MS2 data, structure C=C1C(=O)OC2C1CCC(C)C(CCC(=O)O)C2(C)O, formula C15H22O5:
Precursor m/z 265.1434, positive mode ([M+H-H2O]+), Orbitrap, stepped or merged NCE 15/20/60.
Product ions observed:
* 247.1330 56
* 229.1225 100
* 219.1383 34
* 201.1275 56
* 183.1170 21
* 131.0854 17
* 105.0696 26
* 91.0539 27
